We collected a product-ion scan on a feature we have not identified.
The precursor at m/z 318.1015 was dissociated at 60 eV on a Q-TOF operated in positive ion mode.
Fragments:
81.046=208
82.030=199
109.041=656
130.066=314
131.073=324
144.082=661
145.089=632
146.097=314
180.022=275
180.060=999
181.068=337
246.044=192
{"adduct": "[M+H]+", "neutral_mass": "317.0931", "precursor_ion": "C16H17ClN3O2+", "fragments": "180.060 C10H11ClN+; 180.022 C9H7ClNO+; 146.097 C10H12N+; 145.089 C10H11N+; 144.082 C10H10N+; 131.073 C9H9N+; 130.066 C9H8N+; 81.046 C4H5N2+", "formula": "C16H16ClN3O2", "rdbe": "10", "groups": "amide; methoxy; benzene ring; pyrimidine; aryl chloride", "name": "7-chloro-1-(2-methoxypyrimidine-4-carbonyl)-8-methyl-1,2,3,4-tetrahydroquinoline", "smiles": "COc1nccc(C(=O)N2CCCc3ccc(Cl)c(C)c32)n1"}
